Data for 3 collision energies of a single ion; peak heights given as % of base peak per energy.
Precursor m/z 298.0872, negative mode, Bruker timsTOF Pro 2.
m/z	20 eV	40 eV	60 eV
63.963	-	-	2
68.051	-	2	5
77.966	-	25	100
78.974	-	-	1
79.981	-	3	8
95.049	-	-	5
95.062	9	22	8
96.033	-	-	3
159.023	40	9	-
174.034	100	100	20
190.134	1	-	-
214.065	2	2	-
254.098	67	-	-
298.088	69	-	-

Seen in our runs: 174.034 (C5H8N3O2S-) tops the low-energy scan, 77.966 (NO2S-) tops the high-energy scan.
ADDUCT	[M-H]-
FRAGMENTS	254.098 C11H16N3O2S-; 174.034 C5H8N3O2S-; 159.023 C5H7N2O2S-; 95.062 C5H7N2-; 77.966 NO2S-
FORMULA	C12H17N3O4S
SMILES	OC(=O)C12CC(C)(CN1S(=O)(=O)c1c(C)cnn1C)C2
NAME	2-[(1,4-dimethyl-1H-pyrazol-5-yl)sulfonyl]-4-methyl-2-azabicyclo[2.1.1]hexane-1-carboxylic acid
